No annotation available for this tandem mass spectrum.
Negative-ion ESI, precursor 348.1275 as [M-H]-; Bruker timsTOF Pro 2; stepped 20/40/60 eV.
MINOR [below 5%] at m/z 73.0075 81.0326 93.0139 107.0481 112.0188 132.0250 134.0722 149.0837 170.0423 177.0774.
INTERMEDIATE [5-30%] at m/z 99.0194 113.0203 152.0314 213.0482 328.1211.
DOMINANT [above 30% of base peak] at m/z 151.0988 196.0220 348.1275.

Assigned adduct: [M-H]-. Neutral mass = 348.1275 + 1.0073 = 349.1348 Da.
Of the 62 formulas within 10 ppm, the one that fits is C16H17F2N5O2 (-0.7 ppm, RDBE 10).
Breaking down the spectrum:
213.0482 C9H7F2N2O2-, loss of C7H9N3
196.0220 C9H4F2NO2-, loss of C7H12N4
152.0314 C8H4F2N-, loss of C8H12N4O2
151.0988 C7H11N4-, loss of C9H5F2NO2
99.0194 C3H3N2O2-, loss of C13H13F2N3
With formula C16H17F2N5O2, the structure that explains the spectrum is O=C(NCC(=O)N1CCCCC1c1nc[nH]n1)c1cc(F)cc(F)c1.
